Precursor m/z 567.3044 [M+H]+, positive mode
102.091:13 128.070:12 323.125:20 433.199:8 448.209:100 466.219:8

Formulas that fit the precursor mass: C26H51N2O5PS2 (-1.0 ppm), C28H38N8O5 (+1.1 ppm), C24H43FN4O10 (+1.4 ppm); 166 CHNOPSFCl formulas within 5 ppm. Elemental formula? C28H38N8O5. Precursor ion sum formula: C28H39N8O5+. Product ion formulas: 448.209 C23H26N7O3+, 323.125 C16H15N6O2+, 102.091 C5H12NO+. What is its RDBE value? 14. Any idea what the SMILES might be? CC1CN(C(=O)Nc2ccc(-c3nc(N4CCOCC4)c4cnn(CCCCCCC(=O)NO)c4n3)cc2)CCO1. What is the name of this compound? HDACs/mTOR Inhibitor 1. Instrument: Orbitrap ID-X. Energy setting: 45% (normalized).
